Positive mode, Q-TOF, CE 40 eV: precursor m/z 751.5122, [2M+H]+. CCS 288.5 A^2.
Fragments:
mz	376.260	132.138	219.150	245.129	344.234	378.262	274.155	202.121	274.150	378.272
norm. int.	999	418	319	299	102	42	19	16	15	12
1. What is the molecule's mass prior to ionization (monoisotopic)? 375.2522
2. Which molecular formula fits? C21H33N3O3
3. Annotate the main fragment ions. 376.260 C21H34N3O3+, 344.234 C20H30N3O2+, 245.129 C14H17N2O2+, 219.150 C13H19N2O+, 132.138 C7H18NO+
4. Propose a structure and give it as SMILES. COC(CNC(=O)NC1CCN(C(=O)c2ccc(C)cc2)CC1)C(C)(C)C
